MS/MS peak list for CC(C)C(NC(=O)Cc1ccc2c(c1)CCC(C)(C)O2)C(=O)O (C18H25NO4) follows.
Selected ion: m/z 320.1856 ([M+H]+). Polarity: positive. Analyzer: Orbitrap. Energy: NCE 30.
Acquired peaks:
<peaks>
55.054  2 C4H7+
72.080  56 C4H10N+
118.086  38 C5H12NO2+
175.112  100 C12H15O+
274.181  2 C17H24NO2+
</peaks>
